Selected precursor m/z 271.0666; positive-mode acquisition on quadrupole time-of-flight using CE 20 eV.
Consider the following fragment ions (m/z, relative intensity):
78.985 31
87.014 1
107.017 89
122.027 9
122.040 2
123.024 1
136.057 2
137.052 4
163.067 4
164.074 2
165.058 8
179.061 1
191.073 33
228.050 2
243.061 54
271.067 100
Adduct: [M+H]+. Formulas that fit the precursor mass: C10H17ClFO3P (+2.0 ppm), C10H11FN4O2S (+2.4 ppm), C14H16Cl2O (+5.6 ppm), C7H9F3N4O4 (+6.4 ppm); 33 CHNOPSFCl formulas within 10 ppm. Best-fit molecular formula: C10H11FN4O2S. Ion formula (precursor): C10H12FN4O2S+. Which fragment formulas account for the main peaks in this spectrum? 191.073 C9H8FN4+; 107.017 C3H7O2S+; 78.985 CH3O2S+. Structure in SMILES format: CS(=O)(=O)CCn1nnc(-c2cccc(F)c2)n1. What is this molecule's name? 5-(3-fluorophenyl)-2-(2-methanesulfonylethyl)-2H-1,2,3,4-tetrazole.
